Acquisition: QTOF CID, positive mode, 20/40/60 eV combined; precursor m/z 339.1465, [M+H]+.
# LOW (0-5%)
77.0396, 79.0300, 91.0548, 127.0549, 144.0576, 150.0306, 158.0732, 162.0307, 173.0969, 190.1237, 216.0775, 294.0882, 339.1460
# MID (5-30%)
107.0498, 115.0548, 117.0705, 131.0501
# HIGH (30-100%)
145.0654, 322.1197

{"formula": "C18H18N4O3", "groups": "amide, benzene ring, pyrrolidine", "smiles": "NC(=O)c1nccnc1C(=O)N1CCC2(CCc3ccccc3O2)C1", "name": "3-({3,4-dihydrospiro[1-benzopyran-2,3'-pyrrolidin]-1'-yl}carbonyl)pyrazine-2-carboxamide"}
